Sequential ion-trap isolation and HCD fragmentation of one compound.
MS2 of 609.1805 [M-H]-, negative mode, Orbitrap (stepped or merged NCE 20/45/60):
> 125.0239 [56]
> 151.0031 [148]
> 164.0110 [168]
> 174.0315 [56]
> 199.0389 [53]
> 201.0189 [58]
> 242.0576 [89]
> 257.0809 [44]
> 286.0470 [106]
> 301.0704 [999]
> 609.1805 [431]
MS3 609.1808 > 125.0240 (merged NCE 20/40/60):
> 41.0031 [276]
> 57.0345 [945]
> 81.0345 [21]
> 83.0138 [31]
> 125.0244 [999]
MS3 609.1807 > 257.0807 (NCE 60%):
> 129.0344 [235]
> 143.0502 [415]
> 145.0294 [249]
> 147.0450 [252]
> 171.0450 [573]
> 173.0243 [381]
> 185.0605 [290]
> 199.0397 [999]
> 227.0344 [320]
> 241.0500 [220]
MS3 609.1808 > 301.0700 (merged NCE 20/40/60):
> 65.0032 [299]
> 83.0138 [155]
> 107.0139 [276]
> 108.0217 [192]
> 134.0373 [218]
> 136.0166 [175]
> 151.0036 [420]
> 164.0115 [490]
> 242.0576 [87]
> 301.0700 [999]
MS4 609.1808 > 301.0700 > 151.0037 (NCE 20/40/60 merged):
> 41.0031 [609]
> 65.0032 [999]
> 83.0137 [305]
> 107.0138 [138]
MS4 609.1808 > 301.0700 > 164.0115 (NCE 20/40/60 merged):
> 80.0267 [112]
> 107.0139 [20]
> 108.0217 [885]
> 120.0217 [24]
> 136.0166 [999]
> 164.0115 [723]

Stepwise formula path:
C28H33O15- -(C22H28O12)-> C6H5O3-
C28H33O15- -(C13H20O11)-> C15H13O4-
C28H33O15- -(C12H20O9)-> C16H13O6- -(C9H10O2)-> C7H3O4-
C28H33O15- -(C12H20O9)-> C16H13O6- -(C8H9O2)-> C8H4O4-
1. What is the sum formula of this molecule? C28H34O15
2. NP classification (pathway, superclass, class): Shikimates and Phenylpropanoids > Flavonoids
3. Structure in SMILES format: COc1ccc(C2CC(=O)c3c(O)cc(OC4OC(CO)C(O)C(O)C4OC4OC(C)C(O)C(O)C4O)cc3O2)cc1O
4. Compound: Neohesperidin
